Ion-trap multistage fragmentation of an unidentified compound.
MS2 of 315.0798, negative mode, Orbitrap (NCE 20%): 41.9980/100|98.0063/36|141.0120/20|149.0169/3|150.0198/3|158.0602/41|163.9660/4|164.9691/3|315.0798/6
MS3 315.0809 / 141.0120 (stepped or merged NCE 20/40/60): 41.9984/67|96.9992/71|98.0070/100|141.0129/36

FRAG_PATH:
C16H15N2O3S-, minus C11H10O2 gives C5H5N2OS-
Precursor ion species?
[M-H]-
State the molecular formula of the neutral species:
C16H16N2O3S
SMILES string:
COC(CNC(=O)Nc1cccs1)c1cc2ccccc2o1
